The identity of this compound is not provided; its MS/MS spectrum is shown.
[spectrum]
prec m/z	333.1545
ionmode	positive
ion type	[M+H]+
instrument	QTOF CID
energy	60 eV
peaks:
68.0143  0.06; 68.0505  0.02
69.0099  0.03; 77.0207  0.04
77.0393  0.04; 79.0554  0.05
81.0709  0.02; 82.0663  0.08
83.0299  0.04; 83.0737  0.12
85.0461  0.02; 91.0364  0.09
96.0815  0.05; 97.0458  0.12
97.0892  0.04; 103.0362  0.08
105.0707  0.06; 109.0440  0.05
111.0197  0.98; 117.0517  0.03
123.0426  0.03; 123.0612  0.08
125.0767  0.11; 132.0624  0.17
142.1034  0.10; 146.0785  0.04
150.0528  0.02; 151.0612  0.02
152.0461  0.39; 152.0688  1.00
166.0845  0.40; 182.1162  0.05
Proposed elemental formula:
C14H19F3N4O2
Putative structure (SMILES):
COc1cc(NC(=O)N2CCC(C(F)(F)F)C(C)(C)C2)ncn1
